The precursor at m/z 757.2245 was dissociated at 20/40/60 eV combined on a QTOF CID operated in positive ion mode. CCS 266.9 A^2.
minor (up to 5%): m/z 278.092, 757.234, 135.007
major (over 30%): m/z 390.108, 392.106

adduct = [2M+Na]+
formula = C18H22ClNO5
smiles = COc1ccc(Cl)cc1C1(CNC(=O)C2CC2C(=O)O)CCOCC1
